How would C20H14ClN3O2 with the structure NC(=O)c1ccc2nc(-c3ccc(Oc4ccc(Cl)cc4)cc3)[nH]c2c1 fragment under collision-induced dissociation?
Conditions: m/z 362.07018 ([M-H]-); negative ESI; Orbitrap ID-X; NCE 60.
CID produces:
strong (>30%): 208.06376 223.07461 [C13H9N3O-] 233.05881 251.06924 [C14H9N3O2-]
medium (5-30%): 180.06914 [C12H8N2-] 319.06307 [C19H12ClN2O-] 344.05829 [C20H11ClN3O-]
weak (<5%): 205.06414 [C13H7N3-] 362.06883 [C20H13ClN3O2-]
